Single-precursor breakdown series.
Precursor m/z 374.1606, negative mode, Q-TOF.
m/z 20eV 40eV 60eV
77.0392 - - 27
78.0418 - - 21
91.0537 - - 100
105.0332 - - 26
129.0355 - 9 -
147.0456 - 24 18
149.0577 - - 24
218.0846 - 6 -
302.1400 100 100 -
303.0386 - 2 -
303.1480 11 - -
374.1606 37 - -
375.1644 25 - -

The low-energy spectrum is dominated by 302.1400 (C17H20NO4-), the high-energy spectrum by 91.0537 (C7H7-).
Question: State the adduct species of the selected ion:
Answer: [M-H]-
Question: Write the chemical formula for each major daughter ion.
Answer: 303.1480 C17H21NO4-; 302.1400 C17H20NO4-; 147.0456 C9H7O2-; 105.0332 C7H5O-; 91.0537 C7H7-; 77.0392 C6H5-
Question: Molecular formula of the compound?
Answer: C20H25NO6
Question: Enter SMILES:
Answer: O1CCOc2ccc(C3CC3C(=O)N(CCC(=O)O)C3CCOCC3)cc21
